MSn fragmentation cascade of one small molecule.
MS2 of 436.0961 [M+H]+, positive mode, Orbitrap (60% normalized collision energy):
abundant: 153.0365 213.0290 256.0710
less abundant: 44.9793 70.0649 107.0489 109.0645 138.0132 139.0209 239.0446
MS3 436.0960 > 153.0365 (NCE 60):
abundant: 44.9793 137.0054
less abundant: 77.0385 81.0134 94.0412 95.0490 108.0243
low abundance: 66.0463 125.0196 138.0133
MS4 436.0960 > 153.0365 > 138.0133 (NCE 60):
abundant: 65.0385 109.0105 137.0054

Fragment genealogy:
C20H20F2N3O2S2+ -(C12H11F2N3OS)-> C8H9OS+ -(CH3)-> C7H6OS+
1. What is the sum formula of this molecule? C20H19F2N3O2S2
2. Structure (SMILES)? O(C)c1ccc(SCC(=O)N2CCN(c3nc4c(F)cc(F)cc4s3)CC2)cc1
